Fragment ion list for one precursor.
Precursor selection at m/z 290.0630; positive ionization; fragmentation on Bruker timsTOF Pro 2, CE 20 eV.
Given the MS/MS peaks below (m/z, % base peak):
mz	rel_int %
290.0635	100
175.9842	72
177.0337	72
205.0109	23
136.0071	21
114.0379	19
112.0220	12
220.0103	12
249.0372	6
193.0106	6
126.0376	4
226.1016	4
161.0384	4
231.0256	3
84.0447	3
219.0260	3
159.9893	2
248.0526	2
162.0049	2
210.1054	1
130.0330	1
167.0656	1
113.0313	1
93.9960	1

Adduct [M+H]+ -> M = 290.0630 - 1.0073 = 289.0557 Da
A 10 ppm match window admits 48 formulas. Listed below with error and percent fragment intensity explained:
C8H9F2N7OS 0.0 ppm, 95%
C10H15N3O3S2 +0.8 ppm, 99%
C6H11F3N5O3P +1.9 ppm, 82%
C11H8FN7S +3.9 ppm, 85%
Assigned: C10H15N3O3S2; ppm error +0.8; rings + double bonds 5.
Identify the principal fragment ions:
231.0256 C8H11N2O2S2+, loss of C2H5NO
205.0109 C6H9N2O2S2+, loss of C4H7NO
193.0106 C5H9N2O2S2+, loss of C5H7NO
177.0337 C5H9N2O3S+, loss of C5H7NS
175.9842 C5H6NO2S2+, loss of C5H10N2O
161.0384 C5H9N2O2S+, loss of C5H7NOS
114.0379 C5H8NS+, loss of C5H8N2O3S
112.0220 C5H6NS+, loss of C5H10N2O3S
84.0447 C4H6NO+, loss of C6H10N2O2S2
Candidate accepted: CC(=O)NC1CN(S(=O)(=O)c2sc(C)nc2C)C1, C10H15N3O3S2.
